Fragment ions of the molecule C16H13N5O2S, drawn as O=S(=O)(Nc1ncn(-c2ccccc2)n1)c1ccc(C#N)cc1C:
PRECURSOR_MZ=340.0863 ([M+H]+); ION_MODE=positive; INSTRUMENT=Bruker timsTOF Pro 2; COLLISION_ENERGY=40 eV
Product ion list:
69.034:48 77.039:155[C6H5+] 84.081:266 91.042:522 91.055:891[C7H7+] 104.050:123[C7H6N+] 105.058:95 112.076:311 117.071:64 118.054:126 129.103:118 133.064:451 145.102:112 152.108:212 160.075:999 180.103:110
